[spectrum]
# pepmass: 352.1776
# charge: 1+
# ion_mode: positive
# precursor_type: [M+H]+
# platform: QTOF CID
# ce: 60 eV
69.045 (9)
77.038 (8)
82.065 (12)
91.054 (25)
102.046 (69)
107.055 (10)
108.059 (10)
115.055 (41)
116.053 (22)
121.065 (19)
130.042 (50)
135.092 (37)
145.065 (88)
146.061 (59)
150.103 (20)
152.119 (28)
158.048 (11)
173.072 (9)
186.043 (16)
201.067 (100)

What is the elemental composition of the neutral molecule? C19H21N5O2. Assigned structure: COc1cccc(-c2cc(C(=O)N3CCC(c4ncc[nH]4)CC3)[nH]n2)c1. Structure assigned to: 4-(1H-imidazol-2-yl)-1-[3-(3-methoxyphenyl)-1H-pyrazole-5-carbonyl]piperidine.
